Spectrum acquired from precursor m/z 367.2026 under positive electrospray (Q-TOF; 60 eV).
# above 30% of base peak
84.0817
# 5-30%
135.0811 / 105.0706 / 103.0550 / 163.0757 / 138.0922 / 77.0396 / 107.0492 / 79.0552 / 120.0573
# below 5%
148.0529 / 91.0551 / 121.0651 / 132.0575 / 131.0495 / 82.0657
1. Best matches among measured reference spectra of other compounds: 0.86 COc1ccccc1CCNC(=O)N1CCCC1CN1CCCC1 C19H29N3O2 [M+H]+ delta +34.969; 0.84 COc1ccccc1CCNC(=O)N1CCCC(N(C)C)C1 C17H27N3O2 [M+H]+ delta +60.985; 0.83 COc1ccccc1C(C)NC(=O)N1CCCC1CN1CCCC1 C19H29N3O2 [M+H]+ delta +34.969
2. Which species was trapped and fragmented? [M+H]+
3. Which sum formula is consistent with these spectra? C22H26N2O3
4. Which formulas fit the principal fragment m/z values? 163.0757 C10H11O2+, 135.0811 C9H11O+, 105.0706 C8H9+, 103.0550 C8H7+, 84.0817 C5H10N+
5. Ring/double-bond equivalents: 11
6. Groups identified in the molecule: amide; methoxy; aniline nitrogen; benzene ring; piperidine
7. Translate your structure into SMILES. COc1ccc2c(c1)CC(C(=O)N1CCCC(Nc3ccccc3)C1)CO2
